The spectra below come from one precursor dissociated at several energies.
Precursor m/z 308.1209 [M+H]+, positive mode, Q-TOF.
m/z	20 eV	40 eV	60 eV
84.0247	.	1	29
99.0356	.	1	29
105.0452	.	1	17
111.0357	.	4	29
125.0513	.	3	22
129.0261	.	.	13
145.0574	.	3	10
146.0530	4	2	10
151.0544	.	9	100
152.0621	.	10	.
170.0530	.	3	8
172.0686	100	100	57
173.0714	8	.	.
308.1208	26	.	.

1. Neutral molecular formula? C15H15F2N3O2
2. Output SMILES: C1COc2cc(OC)ccc2CN1c1nccc(C(F)F)n1
3. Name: 4-[4-(difluoromethyl)pyrimidin-2-yl]-8-methoxy-2,3,4,5-tetrahydro-1,4-benzoxazepine
